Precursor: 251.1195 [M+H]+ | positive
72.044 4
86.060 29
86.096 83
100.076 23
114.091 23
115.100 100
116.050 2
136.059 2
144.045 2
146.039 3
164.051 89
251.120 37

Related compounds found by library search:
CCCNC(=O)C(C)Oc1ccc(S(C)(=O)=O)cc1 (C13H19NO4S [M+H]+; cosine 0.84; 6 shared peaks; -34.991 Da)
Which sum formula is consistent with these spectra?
C13H15FN2O2
Neutral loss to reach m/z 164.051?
C4H9NO
Does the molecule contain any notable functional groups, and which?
amide; nitrile; benzene ring; aryl fluoride
SMILES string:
CCCNC(=O)C(C)Oc1ccc(C#N)c(F)c1
Common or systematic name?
2-(4-cyano-3-fluorophenoxy)-N-propylpropanamide
Instrument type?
Bruker timsTOF Pro 2
Collision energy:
20 eV
CCS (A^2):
164.5
